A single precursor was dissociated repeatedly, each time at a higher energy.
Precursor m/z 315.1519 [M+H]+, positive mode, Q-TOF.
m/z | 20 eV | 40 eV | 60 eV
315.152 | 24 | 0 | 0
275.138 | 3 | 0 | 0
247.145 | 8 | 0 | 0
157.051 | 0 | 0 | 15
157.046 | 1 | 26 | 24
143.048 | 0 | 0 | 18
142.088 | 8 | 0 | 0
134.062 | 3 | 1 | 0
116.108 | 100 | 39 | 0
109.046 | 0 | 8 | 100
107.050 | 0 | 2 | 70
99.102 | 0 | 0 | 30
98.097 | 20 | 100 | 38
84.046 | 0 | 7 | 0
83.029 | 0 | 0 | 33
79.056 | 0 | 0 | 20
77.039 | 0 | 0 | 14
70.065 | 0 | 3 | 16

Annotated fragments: 157.046 C8H7F2O+, 116.108 C6H14NO+, 98.097 C6H12N+, 77.039 C6H5+, 70.065 C4H8N+. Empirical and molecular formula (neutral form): C15H20F2N2O3. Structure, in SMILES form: N(Cc1cccc(OC(F)F)c1)C(=O)N1CC(C)OC(C)C1.
